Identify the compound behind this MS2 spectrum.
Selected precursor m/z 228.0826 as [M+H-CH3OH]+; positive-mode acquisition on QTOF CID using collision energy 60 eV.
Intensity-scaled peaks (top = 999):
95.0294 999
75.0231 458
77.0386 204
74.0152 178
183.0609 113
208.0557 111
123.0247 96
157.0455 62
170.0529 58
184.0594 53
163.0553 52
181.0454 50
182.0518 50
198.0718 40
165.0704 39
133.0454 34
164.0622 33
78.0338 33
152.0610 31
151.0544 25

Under [M+H-CH3OH]+, neutral M equals 228.0826 + 31.0189 = 259.1015 Da.
Within 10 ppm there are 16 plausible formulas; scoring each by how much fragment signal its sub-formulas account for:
C12H15F2NO3 -1.8 ppm, 87%
C6H16F2N5O2P +2.2 ppm, 96%
C15H14FNO2 +2.6 ppm, 93%
C8H11F2N7O +8.6 ppm, 81%
C10H17N3O3S +9.6 ppm, 43%
Equal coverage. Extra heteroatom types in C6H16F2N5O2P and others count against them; C15H14FNO2 stands (+2.6 ppm, RDBE 9).
Fragments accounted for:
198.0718 C13H9FN+, loss of formaldehyde (CH2O)
123.0247 C7H4FO+, loss of C7H7N
95.0294 C6H4F+, loss of C8H7NO
77.0386 C6H5+, loss of C8H6FNO; phenyl
75.0231 C6H3+, loss of C8H8FNO
74.0152 C6H2+, loss of C8H9FNO
Formula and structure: C15H14FNO2; C(=O)(Nc1cccc(COC)c1)c1ccc(F)cc1
